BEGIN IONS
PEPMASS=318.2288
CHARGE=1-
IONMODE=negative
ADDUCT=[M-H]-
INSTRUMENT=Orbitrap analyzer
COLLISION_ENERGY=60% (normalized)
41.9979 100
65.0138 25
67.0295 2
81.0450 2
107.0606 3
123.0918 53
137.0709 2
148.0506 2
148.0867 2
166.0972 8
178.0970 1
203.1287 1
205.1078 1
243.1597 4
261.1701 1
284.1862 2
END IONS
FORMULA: C17H29N5O
FRAGMENTS: 243.1597 C14H19N4-, 166.0972 C8H12N3O-, 123.0918 C7H11N2-, 65.0138 C3HN2-, 41.9979 CNO-
SMILES: CC1(C)CC(=NNC(=O)c2cc(C(C)(C)C)[nH]n2)CC(C)(C)N1
